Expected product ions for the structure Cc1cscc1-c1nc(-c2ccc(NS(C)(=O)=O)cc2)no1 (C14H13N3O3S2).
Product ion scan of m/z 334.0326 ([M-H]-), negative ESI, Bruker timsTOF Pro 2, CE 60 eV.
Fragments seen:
strong (>30%): 78.9865 130.0408 131.0481
medium (5-30%): 63.9638 158.0356 209.0267
weak (<5%): 103.0303 116.0381 146.0353
